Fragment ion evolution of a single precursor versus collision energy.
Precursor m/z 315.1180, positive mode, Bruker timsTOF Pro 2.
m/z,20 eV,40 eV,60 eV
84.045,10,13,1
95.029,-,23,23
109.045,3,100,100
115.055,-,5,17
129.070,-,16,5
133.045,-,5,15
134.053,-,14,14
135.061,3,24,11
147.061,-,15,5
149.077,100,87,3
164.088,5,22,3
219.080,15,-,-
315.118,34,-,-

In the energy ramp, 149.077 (C10H10F+) starts as the base peak and 109.045 (C7H6F+) ends as it.
Determine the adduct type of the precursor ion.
[M+H]+
Which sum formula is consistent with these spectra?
C14H19FN2O3S
Suggested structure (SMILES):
O=S(=O)(N1CCOCC1)N1CCCC1c1ccc(F)cc1
